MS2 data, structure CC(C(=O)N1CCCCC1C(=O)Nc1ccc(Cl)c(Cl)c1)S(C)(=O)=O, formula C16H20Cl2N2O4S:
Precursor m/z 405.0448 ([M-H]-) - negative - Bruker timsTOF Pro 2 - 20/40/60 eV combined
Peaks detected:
mass_to_charge:78.986 rel_int:5 ion:CH3O2S-; mass_to_charge:107.017 rel_int:4 ion:C3H7O2S-; mass_to_charge:159.973 rel_int:65 ion:C6H4Cl2N-; mass_to_charge:164.072 rel_int:12 ion:C9H10NO2-; mass_to_charge:166.088 rel_int:9 ion:C9H12NO2-; mass_to_charge:244.065 rel_int:3 ion:C10H14NO4S-; mass_to_charge:271.042 rel_int:100 ion:C12H13Cl2N2O-; mass_to_charge:297.022 rel_int:18; mass_to_charge:405.047 rel_int:15 ion:C16H19Cl2N2O4S-
